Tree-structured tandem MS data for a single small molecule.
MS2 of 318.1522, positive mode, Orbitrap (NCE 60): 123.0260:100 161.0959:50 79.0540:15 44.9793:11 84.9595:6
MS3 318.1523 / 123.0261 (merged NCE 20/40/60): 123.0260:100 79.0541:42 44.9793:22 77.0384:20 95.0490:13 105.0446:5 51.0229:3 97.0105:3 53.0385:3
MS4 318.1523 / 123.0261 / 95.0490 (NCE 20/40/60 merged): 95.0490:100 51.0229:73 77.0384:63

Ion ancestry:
C18H24NO2S+, minus C11H17NO2 gives C7H7S+
Precursor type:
[M+H]+
Neutral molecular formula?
C18H23NO2S
Give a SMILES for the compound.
CC(C)(C)c1ccc(C(=O)NCCC(O)c2cccs2)cc1
